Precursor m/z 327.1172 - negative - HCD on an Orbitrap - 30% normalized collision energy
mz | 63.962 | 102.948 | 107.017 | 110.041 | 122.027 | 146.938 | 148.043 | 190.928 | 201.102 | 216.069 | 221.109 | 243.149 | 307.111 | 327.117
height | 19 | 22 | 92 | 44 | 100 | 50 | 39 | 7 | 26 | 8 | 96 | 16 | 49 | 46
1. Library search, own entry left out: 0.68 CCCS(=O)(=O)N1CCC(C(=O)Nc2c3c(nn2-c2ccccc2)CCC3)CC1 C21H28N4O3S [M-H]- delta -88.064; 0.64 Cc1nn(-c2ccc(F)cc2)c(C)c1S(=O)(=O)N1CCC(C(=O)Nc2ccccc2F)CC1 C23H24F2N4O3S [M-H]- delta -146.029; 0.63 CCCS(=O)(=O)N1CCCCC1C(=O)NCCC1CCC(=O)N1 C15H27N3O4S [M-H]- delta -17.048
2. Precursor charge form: [M-H]-
3. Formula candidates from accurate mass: C17H22ClFO3 (+1.0 ppm), C13H21ClN6S (+2.4 ppm), C15H21FN2O3S (-3.7 ppm); 27 CHNOPSFCl formulas within 5 ppm
4. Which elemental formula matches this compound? C15H21FN2O3S
5. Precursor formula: C15H20FN2O3S-
6. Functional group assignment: amide; sulfonamide; benzene ring; piperidine; aryl fluoride
7. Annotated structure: CCCS(=O)(=O)N1CCC(C(=O)Nc2ccccc2F)CC1
